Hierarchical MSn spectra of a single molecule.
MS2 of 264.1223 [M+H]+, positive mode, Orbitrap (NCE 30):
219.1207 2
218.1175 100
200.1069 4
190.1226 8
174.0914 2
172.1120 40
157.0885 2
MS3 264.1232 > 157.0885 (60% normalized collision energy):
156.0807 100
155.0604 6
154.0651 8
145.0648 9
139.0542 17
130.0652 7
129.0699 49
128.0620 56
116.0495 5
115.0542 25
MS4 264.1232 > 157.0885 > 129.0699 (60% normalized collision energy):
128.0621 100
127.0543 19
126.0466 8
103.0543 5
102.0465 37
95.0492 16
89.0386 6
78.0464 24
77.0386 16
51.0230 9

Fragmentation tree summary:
C14H18NO4+ -(C3H7O4)-> C11H11N+ -(CH2N)-> C10H9+
1. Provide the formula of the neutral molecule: C14H17NO4
2. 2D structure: CC(O)(CN1C(=O)C(C)(C)c2ccccc21)C(=O)O
